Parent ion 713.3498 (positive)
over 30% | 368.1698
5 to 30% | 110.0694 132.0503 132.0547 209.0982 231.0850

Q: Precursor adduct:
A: [2M+Na]+
Q: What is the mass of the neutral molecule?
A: 345.1801
Q: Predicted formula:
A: C17H23N5O3
Q: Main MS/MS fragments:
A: 368.1698 C17H23N5NaO3+; 132.0547 C7H6N3+
Q: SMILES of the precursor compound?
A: Cn1cnnc1C1CC(OC)CN1C(=O)c1noc2c1CCCCC2
Q: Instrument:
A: Bruker timsTOF Pro 2
Q: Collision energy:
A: 60 eV
Q: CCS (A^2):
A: 262.6
